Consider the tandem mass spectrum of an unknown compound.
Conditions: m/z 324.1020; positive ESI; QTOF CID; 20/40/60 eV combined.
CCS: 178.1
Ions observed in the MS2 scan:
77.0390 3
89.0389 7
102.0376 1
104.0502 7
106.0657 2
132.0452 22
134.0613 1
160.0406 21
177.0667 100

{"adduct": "[M+H]+", "formula": "C14H17N3O4S", "smiles": "NC(=O)NCc1ccc(C(=O)NC2(C(=O)O)CCSC2)cc1"}
